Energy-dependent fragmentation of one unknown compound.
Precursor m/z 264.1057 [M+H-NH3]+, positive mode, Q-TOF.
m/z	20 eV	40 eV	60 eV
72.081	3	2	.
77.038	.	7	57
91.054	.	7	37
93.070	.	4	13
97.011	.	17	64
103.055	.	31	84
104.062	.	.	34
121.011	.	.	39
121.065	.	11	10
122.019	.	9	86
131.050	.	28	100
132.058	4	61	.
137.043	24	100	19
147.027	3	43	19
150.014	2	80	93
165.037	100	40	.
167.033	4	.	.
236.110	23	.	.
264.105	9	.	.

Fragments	236.110 C13H18NOS+, 165.037 C9H9OS+, 150.014 C8H6OS+, 147.027 C9H7S+, 137.043 C8H9S+, 122.019 C7H6S+, 121.065 C8H9O+, 121.011 C7H5S+
Formula	C14H20N2O2S
Smiles	Cc1ccc(C2CC2C(=O)NCC(C)(C)C(N)=O)s1
